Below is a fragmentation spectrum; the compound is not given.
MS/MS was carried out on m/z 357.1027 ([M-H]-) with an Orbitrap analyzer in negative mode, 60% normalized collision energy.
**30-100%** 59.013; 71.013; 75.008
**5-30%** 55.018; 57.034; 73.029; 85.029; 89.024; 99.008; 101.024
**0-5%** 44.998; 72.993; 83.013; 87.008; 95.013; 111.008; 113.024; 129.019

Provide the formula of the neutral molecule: C12H22O12
Which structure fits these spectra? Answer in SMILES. O=C(O)C(O)C(O)C(OC1OC(CO)C(O)C(O)C1O)C(O)CO
Name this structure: Lactobionic acid
